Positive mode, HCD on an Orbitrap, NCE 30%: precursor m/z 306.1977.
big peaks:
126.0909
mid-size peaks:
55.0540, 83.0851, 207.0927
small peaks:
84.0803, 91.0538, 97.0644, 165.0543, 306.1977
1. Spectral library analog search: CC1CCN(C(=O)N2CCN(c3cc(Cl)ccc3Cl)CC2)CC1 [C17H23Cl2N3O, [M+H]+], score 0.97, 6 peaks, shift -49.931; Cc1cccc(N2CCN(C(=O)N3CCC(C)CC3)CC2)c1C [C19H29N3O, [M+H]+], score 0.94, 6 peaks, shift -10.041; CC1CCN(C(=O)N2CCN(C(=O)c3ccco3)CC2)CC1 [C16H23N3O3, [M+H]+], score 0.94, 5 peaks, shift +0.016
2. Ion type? [M+H]+
3. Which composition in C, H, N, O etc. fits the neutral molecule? C17H24FN3O
4. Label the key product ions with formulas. 207.0927 C11H12FN2O+; 126.0909 C7H12NO+; 83.0851 C6H11+; 55.0540 C4H7+
5. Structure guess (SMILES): CC1CCN(C(=O)N2CCN(c3ccc(F)cc3)CC2)CC1
